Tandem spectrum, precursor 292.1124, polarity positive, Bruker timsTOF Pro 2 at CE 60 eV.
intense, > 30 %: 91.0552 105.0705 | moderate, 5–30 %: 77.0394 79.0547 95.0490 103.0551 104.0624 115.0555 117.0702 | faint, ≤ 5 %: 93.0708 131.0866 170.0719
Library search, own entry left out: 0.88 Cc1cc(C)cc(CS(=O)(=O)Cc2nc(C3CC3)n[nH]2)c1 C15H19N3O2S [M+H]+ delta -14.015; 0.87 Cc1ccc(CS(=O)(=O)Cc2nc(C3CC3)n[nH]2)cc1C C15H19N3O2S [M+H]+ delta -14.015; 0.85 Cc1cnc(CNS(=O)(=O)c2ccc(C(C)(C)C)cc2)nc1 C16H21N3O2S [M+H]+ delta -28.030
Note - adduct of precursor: [M+H]+
Mass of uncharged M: 291.1041
Suggest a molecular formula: C14H17N3O2S
Major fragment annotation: 117.0702 C9H9+; 105.0705 C8H9+; 91.0552 C7H7+; 79.0547 C6H7+; 77.0394 C6H5+
How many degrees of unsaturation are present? 8
Proposed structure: CCC(C)c1ccc(S(=O)(=O)Nc2cnccn2)cc1
Can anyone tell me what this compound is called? 4-(butan-2-yl)-N-(pyrazin-2-yl)benzene-1-sulfonamide
